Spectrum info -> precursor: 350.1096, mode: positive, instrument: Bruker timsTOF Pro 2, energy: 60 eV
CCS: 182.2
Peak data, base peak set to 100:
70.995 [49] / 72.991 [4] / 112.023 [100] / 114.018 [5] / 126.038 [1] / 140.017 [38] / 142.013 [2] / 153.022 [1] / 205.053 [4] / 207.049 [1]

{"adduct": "[M+H]+", "formula": "C17H20ClN3OS", "groups": "amide; aniline nitrogen; benzene ring; piperidine; thiazole; aryl chloride", "smiles": "c1(Cl)ccc(N2CCCCC2)c(NC(=O)c2sc(C)nc2C)c1"}
